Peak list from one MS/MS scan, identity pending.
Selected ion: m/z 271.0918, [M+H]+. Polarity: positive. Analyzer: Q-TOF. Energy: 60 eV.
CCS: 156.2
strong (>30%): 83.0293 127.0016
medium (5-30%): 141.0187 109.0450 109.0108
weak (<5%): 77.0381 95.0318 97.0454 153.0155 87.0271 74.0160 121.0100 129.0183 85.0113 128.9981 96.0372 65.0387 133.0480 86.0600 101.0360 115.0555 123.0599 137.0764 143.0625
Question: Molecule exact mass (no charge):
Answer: 270.0838
Question: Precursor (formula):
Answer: C12H16FN2O2S+
Question: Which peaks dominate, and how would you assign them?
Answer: 141.0187 C7H6FS+, 127.0016 C6H4FS+, 109.0450 C7H6F+
Question: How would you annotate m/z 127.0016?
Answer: C6H4FS+
Question: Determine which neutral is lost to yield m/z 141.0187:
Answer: C5H10N2O2
Question: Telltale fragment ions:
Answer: 109.0450 = fluorobenzyl, 77.0381 = phenyl
Question: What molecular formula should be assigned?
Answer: C12H15FN2O2S
Question: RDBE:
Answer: 6
Question: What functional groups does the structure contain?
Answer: amide, urea, thioether, benzene ring, aryl fluoride
Question: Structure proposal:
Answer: C(N)(=O)NC(=O)C(Sc1ccccc1F)C(C)C
